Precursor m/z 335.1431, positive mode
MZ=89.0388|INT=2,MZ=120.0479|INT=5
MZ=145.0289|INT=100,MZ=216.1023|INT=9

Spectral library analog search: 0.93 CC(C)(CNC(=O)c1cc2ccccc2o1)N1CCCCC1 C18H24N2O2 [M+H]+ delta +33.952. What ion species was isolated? [M+H]+. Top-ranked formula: C17H22N2O3S. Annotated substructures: amide; tertiary amine; benzene ring; furan. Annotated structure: CC(C)(CNC(=O)c1cc2ccccc2o1)N1CCS(=O)CC1. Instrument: Bruker timsTOF Pro 2. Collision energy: 40 eV. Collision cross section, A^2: 181.9.
